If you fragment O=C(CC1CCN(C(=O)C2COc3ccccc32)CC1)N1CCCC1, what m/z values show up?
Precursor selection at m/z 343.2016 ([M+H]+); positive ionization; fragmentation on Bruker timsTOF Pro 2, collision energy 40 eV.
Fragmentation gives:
72.0810 (14) (C4H10N+)
82.0653 (19) (C5H8N+)
83.0493 (4) (C5H7O+)
91.0546 (61) (C7H7+)
98.0605 (8) (C5H8NO+)
119.0493 (100) (C8H7O+)
126.0916 (91) (C7H12NO+)
136.0875 (7) (C9H12O+)
137.0952 (10) (C9H13O+)
164.1187 (10) (C11H16O+)
180.1388 (24) (C11H18NO+)
197.1658 (6) (C11H21N2O+)
343.2014 (3) (C20H27N2O3+)
Ion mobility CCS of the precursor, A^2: 180.9
